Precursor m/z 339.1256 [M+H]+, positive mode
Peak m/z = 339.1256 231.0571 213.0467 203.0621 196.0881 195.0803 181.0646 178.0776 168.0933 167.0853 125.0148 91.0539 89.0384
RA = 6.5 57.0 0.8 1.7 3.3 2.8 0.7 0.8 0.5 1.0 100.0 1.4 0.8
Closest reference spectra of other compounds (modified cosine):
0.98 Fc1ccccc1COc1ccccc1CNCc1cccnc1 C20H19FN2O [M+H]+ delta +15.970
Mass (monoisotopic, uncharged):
338.1186
What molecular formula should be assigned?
C20H19ClN2O
Molecular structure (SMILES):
N(Cc1ccncc1)Cc1ccccc1OCc1ccccc1Cl
Compound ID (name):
1-{2-[(2-chlorobenzyl)oxy]phenyl}-N-(pyridin-4-ylmethyl)methanamine
Instrument:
Orbitrap ID-X
Collision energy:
merged NCE 20/30/60
